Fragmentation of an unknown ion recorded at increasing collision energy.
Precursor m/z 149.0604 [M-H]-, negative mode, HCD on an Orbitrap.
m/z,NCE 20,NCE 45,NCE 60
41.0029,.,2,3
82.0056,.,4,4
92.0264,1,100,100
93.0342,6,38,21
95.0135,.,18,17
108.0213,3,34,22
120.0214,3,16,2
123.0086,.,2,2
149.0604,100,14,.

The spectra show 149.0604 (C9H9O2-) as the strongest signal at low energy, with 92.0264 (C6H4O-) taking its place at high energy.
FRAGMENTS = 120.0214 C7H4O2-; 93.0342 C6H5O-; 92.0264 C6H4O-
FORMULA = C9H10O2
NAME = 4'-Hydroxypropiophenone
SMILES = c1(O)ccc(C(=O)CC)cc1
